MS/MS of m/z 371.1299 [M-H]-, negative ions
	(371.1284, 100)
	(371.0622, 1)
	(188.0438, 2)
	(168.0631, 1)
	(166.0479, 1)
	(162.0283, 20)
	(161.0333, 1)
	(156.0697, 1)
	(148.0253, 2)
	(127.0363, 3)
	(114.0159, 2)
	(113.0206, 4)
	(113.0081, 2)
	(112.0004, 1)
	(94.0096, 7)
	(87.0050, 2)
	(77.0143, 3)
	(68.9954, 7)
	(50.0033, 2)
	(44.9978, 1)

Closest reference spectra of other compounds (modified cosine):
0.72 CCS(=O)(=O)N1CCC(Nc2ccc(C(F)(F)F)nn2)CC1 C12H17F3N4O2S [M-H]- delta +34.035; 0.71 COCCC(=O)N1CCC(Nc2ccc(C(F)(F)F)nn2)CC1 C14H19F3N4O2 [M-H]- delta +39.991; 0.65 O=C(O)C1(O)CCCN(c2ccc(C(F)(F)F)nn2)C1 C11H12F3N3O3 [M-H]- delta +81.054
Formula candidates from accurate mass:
C17H17F5N4 (-0.4 ppm), C12H23F2N4O5P (-0.6 ppm), C14H27ClFN2O4P (-2.5 ppm); 48 CHNOPSFCl formulas within 5 ppm
Chemical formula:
C17H17F5N4
What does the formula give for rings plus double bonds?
9
Output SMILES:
Fc1ccc(CN2CCC(Nc3ccc(C(F)(F)F)nn3)CC2)cc1F
Instrument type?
Orbitrap ID-X
Energy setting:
merged NCE 20/45/60
